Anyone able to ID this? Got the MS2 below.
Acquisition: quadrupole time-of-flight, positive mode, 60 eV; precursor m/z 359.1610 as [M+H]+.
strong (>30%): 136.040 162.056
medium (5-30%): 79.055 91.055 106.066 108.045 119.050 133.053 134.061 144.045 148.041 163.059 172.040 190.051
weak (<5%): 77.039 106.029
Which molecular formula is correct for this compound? C19H22N2O5
Report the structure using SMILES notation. CC1Oc2c(cccc2C(=O)N2C(C(=O)O)CC3CCCCC32)NC1=O
